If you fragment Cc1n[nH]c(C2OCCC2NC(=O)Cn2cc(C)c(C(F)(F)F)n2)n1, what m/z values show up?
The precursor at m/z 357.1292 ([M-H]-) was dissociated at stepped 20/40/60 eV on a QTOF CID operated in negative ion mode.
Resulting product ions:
# ProductMz|Height|ion
82.0417|3|
96.0574|5|
112.0513|7|C4H6N3O-
137.0834|5|C6H9N4-
167.0941|62|C7H11N4O-
189.0286|6|C7H4F3N2O-
193.0733|5|C8H9N4O2-
357.1301|100|C14H16F3N6O2-
